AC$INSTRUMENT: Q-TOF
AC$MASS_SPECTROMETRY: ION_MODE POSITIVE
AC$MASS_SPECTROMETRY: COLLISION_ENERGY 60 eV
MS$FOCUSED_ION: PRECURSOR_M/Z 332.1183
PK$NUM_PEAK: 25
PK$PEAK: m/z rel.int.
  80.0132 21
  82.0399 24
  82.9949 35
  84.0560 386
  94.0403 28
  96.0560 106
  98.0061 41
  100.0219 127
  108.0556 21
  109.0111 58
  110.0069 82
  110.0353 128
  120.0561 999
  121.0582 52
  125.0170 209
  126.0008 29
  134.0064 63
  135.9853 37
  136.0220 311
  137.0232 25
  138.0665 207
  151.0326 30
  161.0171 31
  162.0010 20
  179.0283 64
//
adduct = [M+H]+
candidate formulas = C15H17N5O2S (+2.2 ppm), C12H21ClF3N3S (+4.1 ppm), C12H16ClF2N7 (-4.1 ppm); 60 CHNOPSFCl formulas within 10 ppm
formula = C15H17N5O2S
smiles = CC(C)n1nccc1NC(=O)CCc1nc(-c2ccsc2)no1
